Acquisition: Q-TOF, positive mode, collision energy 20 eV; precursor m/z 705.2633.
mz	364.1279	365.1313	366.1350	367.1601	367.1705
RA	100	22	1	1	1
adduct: [2M+Na]+
neutral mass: 341.1376
formula: C18H19N3O4
fragments: 364.1279 C18H19N3NaO4+
